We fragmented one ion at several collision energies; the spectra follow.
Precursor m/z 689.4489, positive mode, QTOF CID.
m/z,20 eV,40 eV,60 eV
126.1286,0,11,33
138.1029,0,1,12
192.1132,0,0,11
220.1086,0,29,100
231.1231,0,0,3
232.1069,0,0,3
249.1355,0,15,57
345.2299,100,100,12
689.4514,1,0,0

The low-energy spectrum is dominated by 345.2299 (C19H29N4O2+), the high-energy spectrum by 220.1086 (C11H14N3O2+).
Q: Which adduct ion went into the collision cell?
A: [2M+H]+
Q: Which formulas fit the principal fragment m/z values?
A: 345.2299 C19H29N4O2+; 249.1355 C12H17N4O2+; 220.1086 C11H14N3O2+; 192.1132 C10H14N3O+; 138.1029 C7H12N3+; 126.1286 C8H16N+
Q: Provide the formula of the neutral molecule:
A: C19H28N4O2
Q: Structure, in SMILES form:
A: Cc1c(C2CC2)n[nH]c1NC(=O)C1CC(=O)N(C2CCCCCC2)C1
Q: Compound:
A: 1-cycloheptyl-N-(3-cyclopropyl-4-methyl-1H-pyrazol-5-yl)-5-oxopyrrolidine-3-carboxamide
